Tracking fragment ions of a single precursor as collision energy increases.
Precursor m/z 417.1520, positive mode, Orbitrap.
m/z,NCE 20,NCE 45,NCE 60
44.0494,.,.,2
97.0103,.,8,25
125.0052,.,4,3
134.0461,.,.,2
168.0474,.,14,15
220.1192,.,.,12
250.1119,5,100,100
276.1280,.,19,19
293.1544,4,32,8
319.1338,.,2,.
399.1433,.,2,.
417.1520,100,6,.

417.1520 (C19H25N6OS2+) is most intense at low collision energy but is overtaken by 250.1119 (C11H16N5S+) at high collision energy.
Q: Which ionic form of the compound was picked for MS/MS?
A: [M+H]+
Q: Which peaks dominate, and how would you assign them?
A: 293.1544 C13H21N6S+, 276.1280 C13H18N5S+, 250.1119 C11H16N5S+, 168.0474 C8H10NOS+, 97.0103 C5H5S+
Q: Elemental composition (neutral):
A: C19H24N6OS2
Q: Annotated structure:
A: CSc1nc(N2CCCCC2)c2cnn(CCNC(=O)Cc3cccs3)c2n1
